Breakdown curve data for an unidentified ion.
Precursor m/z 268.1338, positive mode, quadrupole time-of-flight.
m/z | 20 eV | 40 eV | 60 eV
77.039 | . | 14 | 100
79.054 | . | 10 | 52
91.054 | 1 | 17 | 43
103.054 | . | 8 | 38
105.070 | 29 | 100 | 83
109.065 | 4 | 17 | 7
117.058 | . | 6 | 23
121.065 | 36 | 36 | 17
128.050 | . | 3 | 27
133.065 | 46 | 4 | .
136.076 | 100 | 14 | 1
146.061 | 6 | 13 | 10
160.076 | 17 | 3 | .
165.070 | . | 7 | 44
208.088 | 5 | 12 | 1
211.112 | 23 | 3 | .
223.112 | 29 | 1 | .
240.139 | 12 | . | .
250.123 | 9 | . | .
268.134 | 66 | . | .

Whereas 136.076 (C8H10NO+) is the most intense fragment under gentle conditions, 77.039 (C6H5+) prevails under harsh ones.
{"adduct": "[M+H]+", "formula": "C17H17NO2", "smiles": "COc1cccc(CNC(=O)C2Cc3ccccc32)c1"}
